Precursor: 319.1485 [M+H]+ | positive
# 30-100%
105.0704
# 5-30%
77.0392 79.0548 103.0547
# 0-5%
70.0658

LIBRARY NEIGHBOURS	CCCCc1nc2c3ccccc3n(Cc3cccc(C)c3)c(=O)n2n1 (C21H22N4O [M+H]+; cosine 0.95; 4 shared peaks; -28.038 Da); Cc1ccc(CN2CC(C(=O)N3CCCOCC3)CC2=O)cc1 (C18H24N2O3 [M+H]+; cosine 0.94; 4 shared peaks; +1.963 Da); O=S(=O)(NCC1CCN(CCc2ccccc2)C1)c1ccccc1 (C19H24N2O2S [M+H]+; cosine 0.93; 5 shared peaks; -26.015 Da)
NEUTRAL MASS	318.1402
FORMULA	C17H22N2O2S
SMILES	C1CC(NC(=O)CSCc2ccc(C)cc2)C(=O)N1C1CC1
NAME	N-(1-cyclopropyl-2-oxopyrrolidin-3-yl)-2-{[(4-methylphenyl)methyl]sulfanyl}acetamide
INSTRUMENT	Bruker timsTOF Pro 2
COLLISION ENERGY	60 eV
CCS	167.5
